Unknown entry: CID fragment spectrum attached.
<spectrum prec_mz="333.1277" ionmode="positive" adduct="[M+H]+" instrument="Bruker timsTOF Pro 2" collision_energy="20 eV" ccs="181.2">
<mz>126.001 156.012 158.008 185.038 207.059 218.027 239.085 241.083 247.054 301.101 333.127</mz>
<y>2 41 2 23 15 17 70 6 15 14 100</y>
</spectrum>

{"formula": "C17H20N2O3S", "groups": "amide; methoxy; benzene ring; piperidine; thiazole", "smiles": "COCc1nc(C(=O)N2CCC(Oc3ccccc3)CC2)cs1", "name": "1-[2-(methoxymethyl)-1,3-thiazole-4-carbonyl]-4-phenoxypiperidine"}
